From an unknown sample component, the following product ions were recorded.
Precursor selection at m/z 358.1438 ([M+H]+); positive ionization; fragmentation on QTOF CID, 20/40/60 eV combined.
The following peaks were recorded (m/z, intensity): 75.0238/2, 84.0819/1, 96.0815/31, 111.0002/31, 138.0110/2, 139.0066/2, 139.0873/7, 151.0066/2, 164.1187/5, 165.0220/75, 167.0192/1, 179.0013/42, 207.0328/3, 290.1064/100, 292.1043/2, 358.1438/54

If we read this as [M+H]+, the neutral should be 358.1438 - 1.0073 = 357.1365 Da.
My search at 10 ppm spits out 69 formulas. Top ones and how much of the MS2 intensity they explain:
C14H21FN5O3P -0.2 ppm, 100%
C16H19N7OS -1.8 ppm, 100%
C15H23N3O5S +1.9 ppm, 100%
C18H20ClN5O +2.5 ppm, 99%
Candidates C18H20ClN5O and C16H19N7OS explain the spectrum equally; C18H20ClN5O is correct (+2.5 ppm, RDBE 11).
Diagnostic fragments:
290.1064 C15H17ClN3O+, loss of C3H4N2
207.0328 C10H8ClN2O+, loss of C8H13N3
179.0013 C8H4ClN2O+, loss of C10H17N3
165.0220 C8H6ClN2+, loss of C10H15N3O
164.1187 C9H14N3+, loss of C9H7ClN2O
111.0002 C6H4Cl+, loss of C12H17N5O
96.0815 C6H10N+, loss of C12H11ClN4O
Each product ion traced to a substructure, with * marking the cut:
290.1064 *C1CCN(CCc2nc(-c3cccc(Cl)c3)no2)CC1
207.0328 *CCc1nc(-c2cccc(Cl)c2)no1
179.0013 *c1nc(-c2cccc(Cl)c2)no1
164.1187 *CN1CCC(n2ccnc2)CC1
Pretty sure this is Clc1cccc(-c2noc(CCN3CCC(n4ccnc4)CC3)n2)c1 - formula checks out as C18H20ClN5O.
